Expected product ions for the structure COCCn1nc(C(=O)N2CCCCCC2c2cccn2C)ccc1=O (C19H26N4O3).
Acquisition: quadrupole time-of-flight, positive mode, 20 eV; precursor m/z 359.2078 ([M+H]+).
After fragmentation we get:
intense	162.129,278.151
moderate	181.061,246.125,359.208
faint	108.081,327.183
CCS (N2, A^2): 180.5
